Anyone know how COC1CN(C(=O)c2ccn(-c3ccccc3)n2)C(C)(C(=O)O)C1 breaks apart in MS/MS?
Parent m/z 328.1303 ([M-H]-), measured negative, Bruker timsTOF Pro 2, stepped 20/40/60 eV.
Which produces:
# mass	Relative intensity	ion
92.0505	34	C6H6N-
116.0512	50
143.0612	85	C9H7N2-
252.1143	31	C15H14N3O-
328.1310	100	C17H18N3O4-
CCS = 182.8
